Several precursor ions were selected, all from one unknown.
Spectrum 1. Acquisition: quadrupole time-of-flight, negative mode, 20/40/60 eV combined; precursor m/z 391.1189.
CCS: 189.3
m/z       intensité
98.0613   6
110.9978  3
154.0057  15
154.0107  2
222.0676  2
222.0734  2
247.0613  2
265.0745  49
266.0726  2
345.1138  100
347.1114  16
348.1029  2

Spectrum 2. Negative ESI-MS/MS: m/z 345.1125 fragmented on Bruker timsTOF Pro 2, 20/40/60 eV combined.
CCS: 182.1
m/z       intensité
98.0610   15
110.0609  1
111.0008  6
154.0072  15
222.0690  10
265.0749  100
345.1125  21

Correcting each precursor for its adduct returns 346.1207 from 391.1189 as [M+HCOO]-, 346.1198 from 345.1125 as [M-H]-.
- Deduce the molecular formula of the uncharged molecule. C17H19ClN4O2
- Assigned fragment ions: from the [M-H]- precursor, 265.0749 C13H14ClN2O2-, 222.0690 C12H13ClNO-, 154.0072 C7H5ClNO-, 111.0008 C6H4Cl-, 98.0610 C5H8NO-
- Which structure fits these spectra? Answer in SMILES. c1cnc(CNC(=O)C2CCCN(C(=O)c3ccc(Cl)cc3)C2)[nH]1
